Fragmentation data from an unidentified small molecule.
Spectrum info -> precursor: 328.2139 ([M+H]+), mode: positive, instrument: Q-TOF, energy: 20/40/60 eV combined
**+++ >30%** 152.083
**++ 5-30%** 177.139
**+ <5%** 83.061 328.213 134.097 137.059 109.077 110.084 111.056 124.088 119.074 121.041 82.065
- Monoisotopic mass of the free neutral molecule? 327.2059
- PRECURSOR_FORMULA: C18H26N5O+
- Assignment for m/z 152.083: C7H10N3O+
- Give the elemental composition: C18H25N5O
- Which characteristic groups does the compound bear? aniline nitrogen, urea, benzene ring, piperazine, pyrazole
- Which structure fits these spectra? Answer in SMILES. Cc1ccccc1N1CCN(C(=O)Nc2c(C)nn(C)c2C)CC1
